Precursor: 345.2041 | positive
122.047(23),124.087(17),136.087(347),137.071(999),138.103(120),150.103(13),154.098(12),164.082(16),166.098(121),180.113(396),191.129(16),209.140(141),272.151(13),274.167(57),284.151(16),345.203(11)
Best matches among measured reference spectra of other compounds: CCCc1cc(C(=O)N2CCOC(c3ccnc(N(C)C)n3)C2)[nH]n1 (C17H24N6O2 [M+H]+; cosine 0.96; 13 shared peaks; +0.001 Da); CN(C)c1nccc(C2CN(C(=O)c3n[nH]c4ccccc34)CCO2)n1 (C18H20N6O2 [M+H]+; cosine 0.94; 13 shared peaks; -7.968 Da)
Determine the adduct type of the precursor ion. [M+H]+
Elemental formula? C17H24N6O2
Label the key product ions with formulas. 209.140 C10H17N4O+; 180.113 C9H14N3O+; 166.098 C8H12N3O+; 137.071 C7H9N2O+; 136.087 C7H10N3+
What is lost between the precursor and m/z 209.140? C7H8N2O
Resolved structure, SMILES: CC(C)c1cc(C(=O)N2CCOC(c3ccnc(N(C)C)n3)C2)n[nH]1
Instrument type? Bruker timsTOF Pro 2
Which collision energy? 40 eV
Collision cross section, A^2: 180.3
